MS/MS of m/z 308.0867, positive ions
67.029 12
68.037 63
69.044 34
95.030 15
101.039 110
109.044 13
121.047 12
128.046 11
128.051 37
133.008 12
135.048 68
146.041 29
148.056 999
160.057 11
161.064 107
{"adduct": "[M+H]+", "neutral_mass": "307.0791", "formula": "C14H14FN3O2S", "fragments": "148.056 C9H7FN+; 101.039 C8H5+; 68.037 C3H4N2+", "smiles": "O=S(=O)(c1cn[nH]c1)N1CC2(CCC2)c2c(F)cccc21", "instrument": "Bruker timsTOF Pro 2", "collision_energy": "60 eV", "ccs": "172.3"}
